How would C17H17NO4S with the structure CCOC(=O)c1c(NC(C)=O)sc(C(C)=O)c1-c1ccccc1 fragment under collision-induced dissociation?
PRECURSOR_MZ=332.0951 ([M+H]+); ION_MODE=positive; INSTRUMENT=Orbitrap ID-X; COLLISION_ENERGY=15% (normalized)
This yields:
(286.053 100) [C15H12NO3S+] | (244.043 32) [C13H10NO2S+] | (332.095 27) [C17H18NO4S+] | (290.085 10) [C15H16NO3S+]
